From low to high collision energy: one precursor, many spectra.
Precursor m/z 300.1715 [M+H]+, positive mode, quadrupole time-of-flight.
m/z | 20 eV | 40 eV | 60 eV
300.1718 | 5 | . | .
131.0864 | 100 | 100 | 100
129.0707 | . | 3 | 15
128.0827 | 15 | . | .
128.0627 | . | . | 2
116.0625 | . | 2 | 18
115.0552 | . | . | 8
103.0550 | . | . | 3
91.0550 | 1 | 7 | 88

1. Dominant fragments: 131.0864 C10H11+, 129.0707 C10H9+, 128.0827 C5H10N3O+, 116.0625 C9H8+, 91.0550 C7H7+
2. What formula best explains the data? C17H21N3O2
3. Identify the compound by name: N-[1-(3-methyl-1,2,4-oxadiazol-5-yl)ethyl]-2-(1,2,3,4-tetrahydronaphthalen-1-yl)acetamide
4. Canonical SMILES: Cc1noc(C(C)NC(=O)CC2CCCc3ccccc32)n1
